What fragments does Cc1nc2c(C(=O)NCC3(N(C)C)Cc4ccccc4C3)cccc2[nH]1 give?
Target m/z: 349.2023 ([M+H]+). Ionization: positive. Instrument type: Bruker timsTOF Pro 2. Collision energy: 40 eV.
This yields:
127.0553(4),128.0627(12),129.0705(100),131.0611(5),159.0559(59)
